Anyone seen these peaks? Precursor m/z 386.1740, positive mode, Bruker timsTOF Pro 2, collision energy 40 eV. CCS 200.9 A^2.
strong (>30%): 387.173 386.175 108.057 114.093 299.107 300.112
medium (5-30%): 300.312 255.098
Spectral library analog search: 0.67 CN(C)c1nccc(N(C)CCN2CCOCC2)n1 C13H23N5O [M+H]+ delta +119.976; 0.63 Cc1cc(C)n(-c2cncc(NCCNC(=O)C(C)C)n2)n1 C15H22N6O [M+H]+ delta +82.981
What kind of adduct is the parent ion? [M+K]+
Anyone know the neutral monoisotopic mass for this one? 347.2097
Possible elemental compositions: C20H29NO4 (+3.4 ppm), C14H30N5O3P (+6.4 ppm), C15H27F2N5O2 (-7.0 ppm), C16H31FN3O2P (-8.5 ppm); 21 CHNOPSFCl formulas within 10 ppm
Suggest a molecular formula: C20H29NO4
Determine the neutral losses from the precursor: C4H9NO (morpholine) to 299.107
Structure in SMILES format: C(Cc1ccc(OCC)cc1)C(=O)N1CCOCC1C1CCCC1O
